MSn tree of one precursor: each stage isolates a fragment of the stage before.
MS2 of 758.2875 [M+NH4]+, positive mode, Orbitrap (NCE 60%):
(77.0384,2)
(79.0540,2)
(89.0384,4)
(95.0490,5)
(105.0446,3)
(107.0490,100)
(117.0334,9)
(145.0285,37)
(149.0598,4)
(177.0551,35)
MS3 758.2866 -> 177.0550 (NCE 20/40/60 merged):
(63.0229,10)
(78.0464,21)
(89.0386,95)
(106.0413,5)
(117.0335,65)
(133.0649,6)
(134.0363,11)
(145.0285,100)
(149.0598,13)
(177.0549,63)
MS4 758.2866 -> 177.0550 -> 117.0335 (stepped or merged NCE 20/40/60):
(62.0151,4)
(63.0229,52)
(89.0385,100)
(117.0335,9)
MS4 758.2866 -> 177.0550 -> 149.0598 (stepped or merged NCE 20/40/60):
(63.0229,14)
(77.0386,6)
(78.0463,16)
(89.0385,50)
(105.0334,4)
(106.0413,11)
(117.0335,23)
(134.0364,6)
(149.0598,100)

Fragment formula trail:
C34H48NO18+ -(C24H39NO15)-> C10H9O3+ -(C2H4O2)-> C8H5O+
C34H48NO18+ -(C24H39NO15)-> C10H9O3+ -(CO)-> C9H9O2+
{"formula": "C34H44O18", "smiles": "COc1cc(C=CC(=O)OC(C)(C)C(OC2OC(CO)C(O)C(O)C2O)C(=O)OCc2ccc(OC3OC(CO)C(O)C(O)C3O)cc2)ccc1O"}
